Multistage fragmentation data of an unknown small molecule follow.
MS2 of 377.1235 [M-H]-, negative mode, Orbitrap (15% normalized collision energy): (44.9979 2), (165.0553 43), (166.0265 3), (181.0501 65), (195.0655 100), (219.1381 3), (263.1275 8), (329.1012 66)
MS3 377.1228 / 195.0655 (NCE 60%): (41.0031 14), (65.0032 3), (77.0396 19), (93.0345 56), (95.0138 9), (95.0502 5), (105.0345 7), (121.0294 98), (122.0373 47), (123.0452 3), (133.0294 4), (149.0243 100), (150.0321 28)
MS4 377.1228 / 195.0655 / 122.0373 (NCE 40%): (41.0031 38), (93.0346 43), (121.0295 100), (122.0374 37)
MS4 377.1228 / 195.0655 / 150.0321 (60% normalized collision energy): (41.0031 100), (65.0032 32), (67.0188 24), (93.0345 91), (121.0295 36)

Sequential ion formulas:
C19H21O8-, minus C9H10O4 gives C10H11O4-, minus C3H5O2 gives C7H6O2-
C19H21O8-, minus C9H10O4 gives C10H11O4-, minus C2H5O gives C8H6O3-
{"formula": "C19H22O8", "class": "Lignans, neolignans and related compounds", "smiles": "COC(=O)c1ccc(OC(CO)C(O)c2ccc(O)c(OC)c2)c(OC)c1"}
